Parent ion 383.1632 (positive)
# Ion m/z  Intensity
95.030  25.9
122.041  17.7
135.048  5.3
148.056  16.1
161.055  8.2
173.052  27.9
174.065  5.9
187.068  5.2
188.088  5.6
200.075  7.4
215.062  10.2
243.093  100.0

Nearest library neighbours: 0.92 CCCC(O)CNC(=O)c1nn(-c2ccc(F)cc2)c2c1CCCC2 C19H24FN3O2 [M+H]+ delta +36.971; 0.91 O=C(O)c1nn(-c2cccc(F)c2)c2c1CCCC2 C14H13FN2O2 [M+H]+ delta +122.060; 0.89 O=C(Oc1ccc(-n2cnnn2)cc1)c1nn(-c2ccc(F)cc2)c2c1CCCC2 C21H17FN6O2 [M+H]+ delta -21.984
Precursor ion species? [M+H]+
Predicted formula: C19H19FN6O2
Predicted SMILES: O=C(c1nn(-c2cccc(F)c2)c2c1CCCC2)N1CCn2c(n[nH]c2=O)C1
MS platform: Bruker timsTOF Pro 2
Energy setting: 60 eV
Collision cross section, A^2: 194.2
